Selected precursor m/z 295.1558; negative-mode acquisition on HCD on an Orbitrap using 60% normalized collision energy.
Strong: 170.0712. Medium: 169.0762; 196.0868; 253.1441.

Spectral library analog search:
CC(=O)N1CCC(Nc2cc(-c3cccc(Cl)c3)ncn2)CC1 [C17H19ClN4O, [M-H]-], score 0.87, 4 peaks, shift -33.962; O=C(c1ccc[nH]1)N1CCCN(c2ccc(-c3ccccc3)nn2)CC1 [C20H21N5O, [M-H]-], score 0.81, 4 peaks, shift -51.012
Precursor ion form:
[M-H]-
MONOISOTOPIC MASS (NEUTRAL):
296.1637
Formula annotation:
C17H20N4O
Elemental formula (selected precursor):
C17H19N4O-
What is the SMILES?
c1cccc(-c2cc(NC3CCN(C(C)=O)CC3)ncn2)c1
